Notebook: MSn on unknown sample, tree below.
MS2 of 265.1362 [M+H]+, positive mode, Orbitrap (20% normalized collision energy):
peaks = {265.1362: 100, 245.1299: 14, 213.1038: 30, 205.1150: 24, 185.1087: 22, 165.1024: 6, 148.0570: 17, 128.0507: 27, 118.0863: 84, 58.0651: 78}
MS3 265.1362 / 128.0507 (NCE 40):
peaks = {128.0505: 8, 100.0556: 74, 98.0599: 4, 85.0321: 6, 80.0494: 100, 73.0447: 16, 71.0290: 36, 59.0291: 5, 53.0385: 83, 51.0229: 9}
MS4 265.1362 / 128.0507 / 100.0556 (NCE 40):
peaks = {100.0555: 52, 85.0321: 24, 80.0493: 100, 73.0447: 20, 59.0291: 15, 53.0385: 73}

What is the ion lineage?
C11H19F2N2O3+, minus C5H12FNO2 gives C6H7FNO+, minus CO gives C5H7FN+
formula: C11H18F2N2O3
smiles: CCC(NC(=O)C1CCNCC1(F)F)C(=O)OC
